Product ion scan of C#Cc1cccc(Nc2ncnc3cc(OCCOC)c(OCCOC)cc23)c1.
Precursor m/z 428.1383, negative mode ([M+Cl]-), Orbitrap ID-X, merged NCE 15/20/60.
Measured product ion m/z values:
392.1598 : 999 C22H22N3O4-, 246.0660 : 385, 274.0610 : 375, 302.0928 : 176 C18H12N3O2-, 288.0766 : 50, 333.1114 : 34, 218.0714 : 33, 260.0815 : 32
